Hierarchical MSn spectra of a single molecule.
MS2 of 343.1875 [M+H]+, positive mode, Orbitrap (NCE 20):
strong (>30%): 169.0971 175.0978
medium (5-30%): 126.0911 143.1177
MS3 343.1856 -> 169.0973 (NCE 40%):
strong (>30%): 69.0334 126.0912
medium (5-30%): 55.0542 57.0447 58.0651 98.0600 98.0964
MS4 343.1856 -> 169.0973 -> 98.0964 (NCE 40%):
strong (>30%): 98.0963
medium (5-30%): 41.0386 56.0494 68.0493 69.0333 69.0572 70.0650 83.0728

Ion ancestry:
C17H23N6O2+ -(C9H10N4)-> C8H13N2O2+ -(C2HNO2)-> C6H12N+
{"formula": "C17H22N6O2", "smiles": "[nH]1nc(-c2cccc(NC(=O)NC(C)CN3CCCC3=O)c2)nc1C"}
